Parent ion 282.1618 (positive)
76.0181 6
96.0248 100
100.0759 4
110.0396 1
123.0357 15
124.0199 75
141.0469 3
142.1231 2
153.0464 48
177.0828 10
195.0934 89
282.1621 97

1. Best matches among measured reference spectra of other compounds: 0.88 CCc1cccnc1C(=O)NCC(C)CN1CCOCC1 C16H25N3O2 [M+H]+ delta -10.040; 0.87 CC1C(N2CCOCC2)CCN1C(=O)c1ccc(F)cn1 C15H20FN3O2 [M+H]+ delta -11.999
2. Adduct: [M+H]+
3. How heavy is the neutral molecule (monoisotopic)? 281.1540
4. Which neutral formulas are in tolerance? C15H24NO2P (+0.2 ppm), C14H20FN3O2 (+2.0 ppm), C9H23N5O3S (+8.4 ppm), C11H24FN3O2S (-10.0 ppm); 13 CHNOPSFCl formulas within 10 ppm
5. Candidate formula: C14H20FN3O2
6. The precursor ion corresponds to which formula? C14H21FN3O2+
7. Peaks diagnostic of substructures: 100.0759 = methylene-morpholinium
8. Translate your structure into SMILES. CC(CNC(=O)c1ccc(F)cn1)CN1CCOCC1
9. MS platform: Bruker timsTOF Pro 2
10. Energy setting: 20/40/60 eV combined
11. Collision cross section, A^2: 161.7
